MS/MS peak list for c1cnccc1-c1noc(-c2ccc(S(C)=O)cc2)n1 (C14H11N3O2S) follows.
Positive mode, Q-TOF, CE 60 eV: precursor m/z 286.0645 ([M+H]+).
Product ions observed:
223.074:10[C13H9N3O+] 121.040:100 105.045:10 79.042:5[C5H5N+]
